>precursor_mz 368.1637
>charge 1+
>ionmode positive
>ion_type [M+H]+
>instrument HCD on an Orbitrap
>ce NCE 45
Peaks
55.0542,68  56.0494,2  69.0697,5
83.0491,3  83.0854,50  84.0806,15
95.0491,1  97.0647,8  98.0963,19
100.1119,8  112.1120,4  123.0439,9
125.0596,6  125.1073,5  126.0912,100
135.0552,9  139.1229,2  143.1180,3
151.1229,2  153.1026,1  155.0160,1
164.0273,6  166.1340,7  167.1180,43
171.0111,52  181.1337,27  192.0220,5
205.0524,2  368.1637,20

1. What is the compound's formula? C17H25N3O4S
2. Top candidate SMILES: COc1ccc(S(=O)(=O)N2CC(NC(=O)N3CCC(C)CC3)C2)cc1
